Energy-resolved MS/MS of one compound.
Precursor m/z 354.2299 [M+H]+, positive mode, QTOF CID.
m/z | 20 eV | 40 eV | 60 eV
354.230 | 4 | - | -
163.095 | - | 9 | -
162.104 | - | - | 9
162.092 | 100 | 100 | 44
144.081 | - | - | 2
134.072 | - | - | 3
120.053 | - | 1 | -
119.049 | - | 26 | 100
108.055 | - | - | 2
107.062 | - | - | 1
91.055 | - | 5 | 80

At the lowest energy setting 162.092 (C10H12NO+) is the base peak; at the highest, 119.049 (C8H7O+) is.
1. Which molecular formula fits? C20H27N5O
2. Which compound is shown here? 2-[(dimethylamino)methyl]-N-methyl-N-{[1-(pyridazin-3-yl)pyrrolidin-2-yl]methyl}benzamide
3. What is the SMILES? CN(C)Cc1ccccc1C(=O)N(C)CC1CCCN1c1cccnn1
